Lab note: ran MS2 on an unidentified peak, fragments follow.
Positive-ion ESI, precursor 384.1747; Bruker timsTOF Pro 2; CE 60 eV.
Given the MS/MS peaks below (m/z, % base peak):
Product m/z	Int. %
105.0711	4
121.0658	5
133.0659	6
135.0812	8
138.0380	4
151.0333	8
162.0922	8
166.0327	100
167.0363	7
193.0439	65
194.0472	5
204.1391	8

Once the [M+H]+ adduct is accounted for, M = 384.1747 - 1.0073 = 383.1674 Da.
Within 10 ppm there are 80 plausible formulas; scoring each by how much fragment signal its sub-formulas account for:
C18H26FN3O3S -1.2 ppm, 93%
C21H25N3O2S +1.8 ppm, 93%
C13H21N9O5 +2.2 ppm, 87%
Fragment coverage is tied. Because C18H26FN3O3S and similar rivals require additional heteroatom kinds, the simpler C21H25N3O2S is chosen (+1.8 ppm; RDBE 11).
Major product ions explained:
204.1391 C13H18NO+, loss of C8H8N2OS
193.0439 C9H9N2OS+, loss of C12H17NO
162.0922 C10H12NO+, loss of C11H14N2OS
151.0333 C7H7N2S+, loss of C14H19NO2
135.0812 C9H11O+, loss of C12H15N3OS
133.0659 C9H9O+, loss of C12H17N3OS
121.0658 C8H9O+, loss of C13H17N3OS
105.0711 C8H9+, loss of C13H17N3O2S
Substructure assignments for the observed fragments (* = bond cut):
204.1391 *CN1CCc2cc(OCCC)ccc2C1
193.0439 *Cc1nc2sc(C)c(C)c2c(=O)[nH]1
135.0812 *c1ccc(OCCC)cc1*
133.0659 *c1ccc(OCCC)cc1*
ID: CCCOc1ccc2c(c1)CCN(Cc1nc3sc(C)c(C)c3c(=O)[nH]1)C2  FORMULA: C21H25N3O2S
